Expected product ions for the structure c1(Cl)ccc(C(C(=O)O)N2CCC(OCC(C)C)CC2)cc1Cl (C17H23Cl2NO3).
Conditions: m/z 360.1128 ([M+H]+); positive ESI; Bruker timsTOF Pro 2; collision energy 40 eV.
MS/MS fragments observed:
high: 174.972,202.967,146.977. mid: 84.082,111.000,167.998,258.045,158.977,82.066,314.107. low: 360.113,286.040,100.076,158.155,139.006,231.993.
CCS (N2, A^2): 188.5
